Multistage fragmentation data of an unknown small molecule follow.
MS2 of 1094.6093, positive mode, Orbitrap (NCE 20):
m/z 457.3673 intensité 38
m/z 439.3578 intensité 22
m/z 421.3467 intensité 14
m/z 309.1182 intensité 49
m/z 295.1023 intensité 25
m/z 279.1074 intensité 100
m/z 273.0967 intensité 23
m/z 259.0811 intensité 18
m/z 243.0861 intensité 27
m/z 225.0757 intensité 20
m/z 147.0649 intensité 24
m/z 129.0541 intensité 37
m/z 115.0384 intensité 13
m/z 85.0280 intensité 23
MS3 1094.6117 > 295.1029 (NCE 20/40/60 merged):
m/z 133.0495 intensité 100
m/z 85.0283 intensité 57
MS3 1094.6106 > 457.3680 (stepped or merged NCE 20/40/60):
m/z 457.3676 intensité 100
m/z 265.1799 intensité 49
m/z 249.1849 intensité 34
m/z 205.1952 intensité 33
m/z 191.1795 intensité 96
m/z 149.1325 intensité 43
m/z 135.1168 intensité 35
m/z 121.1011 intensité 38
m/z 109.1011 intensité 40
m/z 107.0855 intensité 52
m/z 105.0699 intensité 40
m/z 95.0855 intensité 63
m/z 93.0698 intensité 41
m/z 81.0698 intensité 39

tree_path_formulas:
C53H92NO22+ -(C42H73NO13)-> C11H19O9+
C53H92NO22+ -(C23H43NO19)-> C30H49O3+
Adduct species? [M+NH4]+. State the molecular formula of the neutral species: C53H88O22. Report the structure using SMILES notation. CC1OC(OC2C(OC3COC(OC4CCC5(C)C(CCC6(C)C5CCC57OCC8(CCC(C)(CO)CC85)C(O)CC67C)C4(C)C)C(OC4OC(CO)C(O)C(O)C4O)C3O)OC(CO)C(O)C2O)C(O)C(O)C1O. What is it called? ardisicrenoside A. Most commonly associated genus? Ardisia.
